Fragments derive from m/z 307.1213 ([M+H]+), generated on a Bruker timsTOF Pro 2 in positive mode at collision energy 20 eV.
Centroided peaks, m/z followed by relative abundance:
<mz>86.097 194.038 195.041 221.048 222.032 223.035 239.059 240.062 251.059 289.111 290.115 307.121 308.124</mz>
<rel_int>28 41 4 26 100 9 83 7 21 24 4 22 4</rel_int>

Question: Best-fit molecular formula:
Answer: C16H19ClN2O2
Question: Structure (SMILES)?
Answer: CC1(C)CC1NC(=O)C1CCN(c2cccc(Cl)c2)C1=O
